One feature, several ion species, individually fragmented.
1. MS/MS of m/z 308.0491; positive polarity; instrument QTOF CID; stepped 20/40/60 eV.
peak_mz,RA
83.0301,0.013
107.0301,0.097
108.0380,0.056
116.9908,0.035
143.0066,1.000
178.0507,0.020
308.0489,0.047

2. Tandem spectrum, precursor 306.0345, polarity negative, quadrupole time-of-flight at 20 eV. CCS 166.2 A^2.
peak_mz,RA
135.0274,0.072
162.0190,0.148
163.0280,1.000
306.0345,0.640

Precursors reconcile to 307.0418 from 308.0491 as [M+H]+, 307.0418 from 306.0345 as [M-H]-.
Formula: C15H11ClFNO3
Fragments: from the [M-H]- precursor, 163.0280 C8H5NO3-, 162.0190 C8H4NO3-
Smiles: O=C1COc2cccc(OCc3cccc(F)c3Cl)c2N1
Name: 5-[(2-chloro-3-fluorophenyl)methoxy]-3,4-dihydro-2H-1,4-benzoxazin-3-one
